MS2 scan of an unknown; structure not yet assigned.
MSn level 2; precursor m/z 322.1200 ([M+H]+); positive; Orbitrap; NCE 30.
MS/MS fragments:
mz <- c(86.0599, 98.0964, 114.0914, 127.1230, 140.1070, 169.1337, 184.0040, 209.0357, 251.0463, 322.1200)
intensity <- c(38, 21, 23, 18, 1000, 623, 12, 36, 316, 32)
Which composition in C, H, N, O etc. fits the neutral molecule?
C13H18F3N3OS
Suggested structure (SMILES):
CC(=O)N1CCN(Cc2ncc(C(F)(F)F)s2)C(C)(C)C1
